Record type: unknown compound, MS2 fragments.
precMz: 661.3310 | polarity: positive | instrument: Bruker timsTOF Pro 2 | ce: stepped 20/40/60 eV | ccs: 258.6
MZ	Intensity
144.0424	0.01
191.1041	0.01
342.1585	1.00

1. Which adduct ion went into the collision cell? [2M+Na]+
2. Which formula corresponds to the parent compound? C17H22FN3O2
3. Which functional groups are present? methoxy, tertiary amine, benzene ring, morpholine, pyrazole, aryl fluoride
4. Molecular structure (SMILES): O(C)c1ccc(CN2CCOC(Cn3cc(C)cn3)C2)cc1F
